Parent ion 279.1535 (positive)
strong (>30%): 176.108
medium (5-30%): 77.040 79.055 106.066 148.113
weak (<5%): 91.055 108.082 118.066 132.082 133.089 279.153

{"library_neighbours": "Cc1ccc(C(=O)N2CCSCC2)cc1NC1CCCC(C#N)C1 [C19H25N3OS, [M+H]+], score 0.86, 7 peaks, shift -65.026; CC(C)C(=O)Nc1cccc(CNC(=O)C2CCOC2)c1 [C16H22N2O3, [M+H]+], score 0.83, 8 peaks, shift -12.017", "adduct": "[M+H]+", "neutral_mass": "278.1453", "formula": "C15H22N2OS", "smiles": "Cc1ccc(C(=O)N2CCSCC2)cc1NC(C)C", "instrument": "Bruker timsTOF Pro 2", "collision_energy": "20/40/60 eV combined", "ccs": "170.7"}
